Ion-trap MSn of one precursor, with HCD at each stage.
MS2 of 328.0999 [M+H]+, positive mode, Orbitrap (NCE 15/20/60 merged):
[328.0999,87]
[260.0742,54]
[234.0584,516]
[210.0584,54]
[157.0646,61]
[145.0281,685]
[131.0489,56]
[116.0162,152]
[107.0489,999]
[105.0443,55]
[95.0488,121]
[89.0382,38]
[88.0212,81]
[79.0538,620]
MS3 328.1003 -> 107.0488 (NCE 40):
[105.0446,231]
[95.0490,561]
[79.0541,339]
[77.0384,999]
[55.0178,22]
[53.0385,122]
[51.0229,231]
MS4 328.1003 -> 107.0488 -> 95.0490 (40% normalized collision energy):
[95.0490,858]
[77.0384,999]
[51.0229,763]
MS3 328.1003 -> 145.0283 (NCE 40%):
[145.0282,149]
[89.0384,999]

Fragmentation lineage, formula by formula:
C18H18NO3S+ -(C11H11NO2S)-> C7H7O+ -(C)-> C6H7O+
C18H18NO3S+ -(C9H13NOS)-> C9H5O2+
1. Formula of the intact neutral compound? C18H17NO3S
2. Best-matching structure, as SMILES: O=C(c1cc2ccccc2o1)N1CCSC(c2ccco2)CC1
